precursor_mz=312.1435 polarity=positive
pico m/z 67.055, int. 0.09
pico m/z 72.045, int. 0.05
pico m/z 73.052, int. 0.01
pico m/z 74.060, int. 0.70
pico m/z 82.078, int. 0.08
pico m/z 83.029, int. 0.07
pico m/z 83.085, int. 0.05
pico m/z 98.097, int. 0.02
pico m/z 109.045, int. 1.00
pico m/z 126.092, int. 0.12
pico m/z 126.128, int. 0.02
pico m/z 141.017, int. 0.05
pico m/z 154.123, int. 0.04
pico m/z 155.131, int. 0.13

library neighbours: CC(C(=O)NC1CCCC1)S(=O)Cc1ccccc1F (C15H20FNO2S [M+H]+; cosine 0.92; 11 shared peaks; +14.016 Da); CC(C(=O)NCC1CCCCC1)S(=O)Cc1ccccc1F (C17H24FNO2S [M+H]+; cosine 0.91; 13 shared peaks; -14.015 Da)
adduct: [M+H]+
candidate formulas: C9H22FN7S2 (0.0 ppm), C13H23F2NO3S (-1.4 ppm), C16H22FNO2S (+2.2 ppm), C19H21NOS (+5.9 ppm), C11H25N3O3S2 (+8.0 ppm); 26 CHNOPSFCl formulas within 10 ppm
formula: C16H22FNO2S
precursor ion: C16H23FNO2S+
fragments: 155.131 C9H17NO+; 126.092 C7H12NO+; 109.045 C7H6F+; 74.060 C3H8NO+; 67.055 C5H7+
rdbe: 6
name: N-cyclohexyl-2-[(3-fluorophenyl)methanesulfinyl]propanamide
smiles: CC(C(=O)NC1CCCCC1)S(=O)Cc1cccc(F)c1
instrument: Bruker timsTOF Pro 2
collision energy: 40 eV
ccs: 170.8
